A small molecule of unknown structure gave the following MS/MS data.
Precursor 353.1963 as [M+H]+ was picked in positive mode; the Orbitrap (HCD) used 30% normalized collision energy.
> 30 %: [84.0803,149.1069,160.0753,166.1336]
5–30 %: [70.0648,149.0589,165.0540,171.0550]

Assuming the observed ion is [M+H]+, M is 353.1963 - 1.0073 = 352.1890 Da.
Elemental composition C20H24N4O2 (-2.6 ppm, RDBE 11), picked from 20 formulas within 5 ppm.
With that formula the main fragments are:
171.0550 C10H7N2O+, loss of C10H18N2O
166.1336 C9H16N3+, loss of C11H9NO2
160.0753 C10H10NO+, loss of C10H15N3O
149.1069 C9H13N2+, loss of C11H12N2O2
84.0803 C5H10N+, loss of C15H15N3O2; tetrahydropyridinium (piperidine type)
70.0648 C4H8N+, loss of C16H17N3O2
On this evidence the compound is 2-(5-methoxy-1H-indol-3-yl)-1-[2-(1-methyl-1H-pyrazol-5-yl)piperidin-1-yl]ethan-1-one (C20H24N4O2), SMILES c1c(OC)ccc2[nH]cc(CC(=O)N3CCCCC3c3ccnn3C)c12.
Note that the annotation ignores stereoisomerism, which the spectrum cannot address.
